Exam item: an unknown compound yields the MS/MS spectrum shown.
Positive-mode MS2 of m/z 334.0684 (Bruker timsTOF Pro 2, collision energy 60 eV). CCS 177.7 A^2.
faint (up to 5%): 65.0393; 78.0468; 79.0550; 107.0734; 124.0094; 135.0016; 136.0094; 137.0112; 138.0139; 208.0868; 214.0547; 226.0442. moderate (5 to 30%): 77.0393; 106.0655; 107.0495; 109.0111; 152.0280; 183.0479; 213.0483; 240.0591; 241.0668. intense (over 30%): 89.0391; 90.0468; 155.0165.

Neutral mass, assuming [M+H]+: 334.0684 - 1.0073 = 333.0611 Da.
formula_candidates=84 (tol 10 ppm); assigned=C15H15N3O2S2; error=+1.7 ppm; rdbe=10
My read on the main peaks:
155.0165 C7H7O2S+, loss of C8H9N3S
152.0280 C6H6N3S+, loss of C9H10O2S
109.0111 C6H5S+, loss of C9H11N3O2S
90.0468 C7H6+, loss of C8H10N3O2S2
89.0391 C7H5+, loss of C8H11N3O2S2
Everything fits CCS(=O)(=O)c1cccc(CNc2ncnc3ccsc23)c1, a C15H15N3O2S2 molecule.
